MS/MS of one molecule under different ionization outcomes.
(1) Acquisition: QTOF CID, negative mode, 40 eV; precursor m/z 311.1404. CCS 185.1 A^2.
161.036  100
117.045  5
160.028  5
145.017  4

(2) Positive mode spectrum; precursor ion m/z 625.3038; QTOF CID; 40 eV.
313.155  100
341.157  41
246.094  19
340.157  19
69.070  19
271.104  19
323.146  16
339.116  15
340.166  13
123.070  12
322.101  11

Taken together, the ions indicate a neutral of 312.1477 from 311.1404 as [M-H]-; 312.1483 from 625.3038 as [2M+H]+.
Q: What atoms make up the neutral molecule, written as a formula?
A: C18H20N2O3
Q: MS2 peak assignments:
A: from the [2M+H]+ precursor, 313.155 C18H21N2O3+; 69.070 C5H9+
Q: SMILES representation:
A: CC(C)=CC1C(C(=O)Nc2ccc3c(c2)C(=O)NC3=O)C1(C)C
